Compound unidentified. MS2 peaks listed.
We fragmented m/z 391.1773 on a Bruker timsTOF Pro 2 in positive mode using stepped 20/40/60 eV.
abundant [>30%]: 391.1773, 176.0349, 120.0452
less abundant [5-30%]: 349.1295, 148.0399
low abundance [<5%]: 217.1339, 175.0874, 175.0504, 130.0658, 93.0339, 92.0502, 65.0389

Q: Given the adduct [M+H]+, what is the neutral mass? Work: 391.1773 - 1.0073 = 390.1700 Da.
With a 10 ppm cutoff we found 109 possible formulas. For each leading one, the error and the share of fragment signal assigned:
C15H22N10OS +0.4 ppm, 100%
C20H27N2O4P -2.1 ppm, 100%
C22H22N4O3 +2.1 ppm, 100%
Tied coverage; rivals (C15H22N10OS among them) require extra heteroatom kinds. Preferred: C22H22N4O3, +2.1 ppm, RDBE 14.
Key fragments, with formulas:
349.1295 C19H17N4O3+, loss of propene (C3H6)
176.0349 C9H6NO3+, loss of C13H17N3
148.0399 C8H6NO2+, loss of C14H17N3O
120.0452 C7H6NO+, loss of C15H17N3O2
Record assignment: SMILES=Cc1ccc(-n2nc(C(C)C)cc2NC(=O)c2cccc3c2oc(=O)n3C)cc1; formula=C22H22N4O3
